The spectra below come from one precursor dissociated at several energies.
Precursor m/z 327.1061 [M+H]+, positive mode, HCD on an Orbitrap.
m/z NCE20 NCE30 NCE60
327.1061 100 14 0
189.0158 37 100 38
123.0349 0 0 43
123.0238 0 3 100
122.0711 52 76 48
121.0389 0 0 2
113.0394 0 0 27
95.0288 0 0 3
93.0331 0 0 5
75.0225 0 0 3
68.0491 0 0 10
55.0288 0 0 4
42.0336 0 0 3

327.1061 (C14H14F3N4O2+) rules the low-energy spectrum, and 123.0238 (C7H4FO+) rules the high-energy one.
Major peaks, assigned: 189.0158 C8H4F3O2+; 123.0238 C7H4FO+; 122.0711 C6H8N3+. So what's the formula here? C14H13F3N4O2. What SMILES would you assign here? O=C(NC1CCCn2ncnc21)c1ccccc1OC(F)(F)F.
